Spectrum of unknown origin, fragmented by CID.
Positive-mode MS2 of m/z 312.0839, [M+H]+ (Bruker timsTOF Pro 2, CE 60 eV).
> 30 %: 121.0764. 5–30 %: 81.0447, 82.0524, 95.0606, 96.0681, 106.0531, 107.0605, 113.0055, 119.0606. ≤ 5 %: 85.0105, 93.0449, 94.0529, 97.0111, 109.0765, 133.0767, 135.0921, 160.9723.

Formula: C13H17N3O2S2
Smiles: Cc1ccc(S(=O)(=O)NCC2CCc3nccn3C2)s1
